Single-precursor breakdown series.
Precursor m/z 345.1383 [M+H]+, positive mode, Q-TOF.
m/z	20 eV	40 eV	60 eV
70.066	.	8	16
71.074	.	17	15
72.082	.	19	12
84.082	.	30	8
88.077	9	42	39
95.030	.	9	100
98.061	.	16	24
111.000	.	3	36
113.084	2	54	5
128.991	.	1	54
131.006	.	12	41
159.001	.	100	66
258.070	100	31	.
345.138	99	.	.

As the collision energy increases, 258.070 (C12H14ClFNO2+) gives way to 95.030 (C6H4F+) as the dominant ion.
Question: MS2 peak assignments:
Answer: 258.070 C12H14ClFNO2+, 159.001 C7H5ClFO+, 131.006 C6H5ClF+, 128.991 C6H3ClF+, 113.084 C6H11NO+, 98.061 C5H8NO+, 95.030 C6H4F+, 88.077 C4H10NO+
Question: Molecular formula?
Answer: C16H22ClFN2O3
Question: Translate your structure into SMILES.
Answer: CC(C)(CNC(=O)COc1c(F)cccc1Cl)N1CCOCC1
Question: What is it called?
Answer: 2-(2-chloro-6-fluorophenoxy)-N-[2-methyl-2-(morpholin-4-yl)propyl]acetamide
